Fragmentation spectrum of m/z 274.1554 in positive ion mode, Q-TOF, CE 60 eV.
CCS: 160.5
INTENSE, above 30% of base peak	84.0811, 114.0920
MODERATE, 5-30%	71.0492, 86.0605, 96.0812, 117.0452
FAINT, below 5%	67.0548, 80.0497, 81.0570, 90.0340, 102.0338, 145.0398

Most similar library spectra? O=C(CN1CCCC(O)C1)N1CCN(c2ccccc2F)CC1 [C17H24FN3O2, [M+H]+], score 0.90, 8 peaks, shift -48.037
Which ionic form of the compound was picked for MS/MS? [M+H]+
Q: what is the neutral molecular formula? C15H19N3O2
Note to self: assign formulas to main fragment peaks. 114.0920 C6H12NO+, 96.0812 C6H10N+, 84.0811 C5H10N+
The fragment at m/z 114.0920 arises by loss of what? C9H8N2O
Rings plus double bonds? 8
Structure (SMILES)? N#Cc1ccccc1NC(=O)CCN1CCCC(O)C1
